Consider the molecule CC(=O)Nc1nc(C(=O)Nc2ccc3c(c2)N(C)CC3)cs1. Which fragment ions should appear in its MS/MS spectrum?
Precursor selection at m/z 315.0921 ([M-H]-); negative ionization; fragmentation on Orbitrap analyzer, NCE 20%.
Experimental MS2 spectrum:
mz,intensity,formula
57.9751,6,
141.0124,20,C5H5N2OS-
315.0923,100,C15H15N4O2S-
